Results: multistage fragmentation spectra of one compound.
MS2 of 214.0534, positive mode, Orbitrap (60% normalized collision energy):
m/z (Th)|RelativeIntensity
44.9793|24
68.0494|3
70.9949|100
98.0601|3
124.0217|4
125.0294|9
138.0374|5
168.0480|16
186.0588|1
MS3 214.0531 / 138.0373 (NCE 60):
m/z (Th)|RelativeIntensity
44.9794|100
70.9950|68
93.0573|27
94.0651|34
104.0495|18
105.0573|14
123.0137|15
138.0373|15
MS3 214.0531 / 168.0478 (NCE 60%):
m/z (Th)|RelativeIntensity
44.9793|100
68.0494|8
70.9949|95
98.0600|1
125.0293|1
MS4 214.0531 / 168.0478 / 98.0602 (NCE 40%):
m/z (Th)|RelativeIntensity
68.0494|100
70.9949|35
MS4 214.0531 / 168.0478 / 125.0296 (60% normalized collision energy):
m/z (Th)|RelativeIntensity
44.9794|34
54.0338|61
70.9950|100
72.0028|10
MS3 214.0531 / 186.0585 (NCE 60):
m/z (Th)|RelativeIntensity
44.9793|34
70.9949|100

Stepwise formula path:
C9H12NO3S+, minus C2H4O3 gives C7H8NS+
C9H12NO3S+, minus CH2O2 gives C8H10NOS+, minus C2H3O gives C6H7NS+
C9H12NO3S+, minus CO gives C8H12NO2S+
Which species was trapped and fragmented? [M+H]+. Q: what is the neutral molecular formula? C9H11NO3S. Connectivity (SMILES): O=C(O)Cc1csc(C2CCOC2)n1.
